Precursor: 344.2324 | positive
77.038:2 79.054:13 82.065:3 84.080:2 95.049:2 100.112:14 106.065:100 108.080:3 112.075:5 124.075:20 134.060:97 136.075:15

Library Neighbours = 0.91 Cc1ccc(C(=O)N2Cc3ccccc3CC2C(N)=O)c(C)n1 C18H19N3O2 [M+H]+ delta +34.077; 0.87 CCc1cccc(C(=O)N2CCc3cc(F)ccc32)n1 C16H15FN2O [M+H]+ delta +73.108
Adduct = [M+H]+
Formula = C20H29N3O2
Precursor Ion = C20H30N3O2+
Fragments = 136.075 C8H10NO+, 134.060 C8H8NO+, 124.075 C7H10NO+, 112.075 C6H10NO+, 106.065 C7H8N+, 100.112 C6H14N+, 82.065 C5H8N+, 79.054 C6H7+
Rdbe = 8
Smiles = Cc1ccc(C(=O)N2CCC(C(=O)N3CCC(C)CC3)CC2)c(C)n1
Name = 2,6-dimethyl-3-[4-(4-methylpiperidine-1-carbonyl)piperidine-1-carbonyl]pyridine
Instrument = Orbitrap ID-X
Collision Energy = NCE 60%
